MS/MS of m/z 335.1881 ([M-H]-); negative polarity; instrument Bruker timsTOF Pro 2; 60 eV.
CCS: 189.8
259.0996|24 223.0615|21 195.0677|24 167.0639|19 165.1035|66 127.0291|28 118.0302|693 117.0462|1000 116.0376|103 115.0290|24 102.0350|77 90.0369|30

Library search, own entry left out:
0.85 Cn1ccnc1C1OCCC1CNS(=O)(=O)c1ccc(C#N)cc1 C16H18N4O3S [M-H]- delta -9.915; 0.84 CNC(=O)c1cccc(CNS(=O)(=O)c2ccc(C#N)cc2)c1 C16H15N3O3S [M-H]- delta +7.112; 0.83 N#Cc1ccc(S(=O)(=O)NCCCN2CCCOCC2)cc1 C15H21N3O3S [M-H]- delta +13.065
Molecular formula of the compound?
C20H24N4O
State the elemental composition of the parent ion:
C20H23N4O-
What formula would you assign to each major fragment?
102.0350 C7H4N-
Molecular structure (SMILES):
Cc1nn(-c2ccc(C#N)cc2)c(NC(=O)CC2CCC(C)C2)c1C
Can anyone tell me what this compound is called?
N-[1-(4-cyanophenyl)-3,4-dimethyl-1H-pyrazol-5-yl]-2-(3-methylcyclopentyl)acetamide
